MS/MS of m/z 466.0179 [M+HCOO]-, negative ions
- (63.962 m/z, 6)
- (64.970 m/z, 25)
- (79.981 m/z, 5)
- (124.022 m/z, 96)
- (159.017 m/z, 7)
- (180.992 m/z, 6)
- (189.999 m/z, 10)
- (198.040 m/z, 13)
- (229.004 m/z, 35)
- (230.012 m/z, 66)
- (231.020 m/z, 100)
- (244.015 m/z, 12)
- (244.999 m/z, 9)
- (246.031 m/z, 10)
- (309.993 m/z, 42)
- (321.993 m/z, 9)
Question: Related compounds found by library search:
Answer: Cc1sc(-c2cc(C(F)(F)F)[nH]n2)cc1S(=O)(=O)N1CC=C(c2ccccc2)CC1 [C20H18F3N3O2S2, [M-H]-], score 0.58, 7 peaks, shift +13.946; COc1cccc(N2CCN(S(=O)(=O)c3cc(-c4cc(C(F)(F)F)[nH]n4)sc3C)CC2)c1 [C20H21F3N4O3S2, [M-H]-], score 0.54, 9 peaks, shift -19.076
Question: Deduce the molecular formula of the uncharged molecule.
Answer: C15H14F3N3O2S3
Question: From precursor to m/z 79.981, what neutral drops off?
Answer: C16H13F3N2O2S2
Question: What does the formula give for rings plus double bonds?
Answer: 9
Question: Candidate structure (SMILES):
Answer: Cc1sc(-c2cc(C(F)(F)F)[nH]n2)cc1S(=O)(=O)NCCc1cccs1
Question: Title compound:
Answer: 2-METHYL-N-[2-(THIOPHEN-2-YL)ETHYL]-5-[5-(TRIFLUOROMETHYL)-1H-PYRAZOL-3-YL]THIOPHENE-3-SULFONAMIDE
Question: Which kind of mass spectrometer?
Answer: Orbitrap ID-X
Question: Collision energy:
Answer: 60% (normalized)
